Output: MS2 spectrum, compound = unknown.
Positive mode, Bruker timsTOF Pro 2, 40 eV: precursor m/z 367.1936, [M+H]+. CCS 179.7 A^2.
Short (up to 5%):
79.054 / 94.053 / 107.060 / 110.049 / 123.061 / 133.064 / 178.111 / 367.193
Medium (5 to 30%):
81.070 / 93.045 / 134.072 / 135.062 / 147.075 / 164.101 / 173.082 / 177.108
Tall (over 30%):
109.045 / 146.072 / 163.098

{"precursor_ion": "C21H24FN4O+", "diagnostic_ions": "109.045 = fluorobenzyl", "formula": "C21H23FN4O", "groups": "amide, benzene ring, pyridine, aryl fluoride", "smiles": "O=C(NCCc1nnc2ccccn12)C1(c2cccc(F)c2)CCCCC1"}
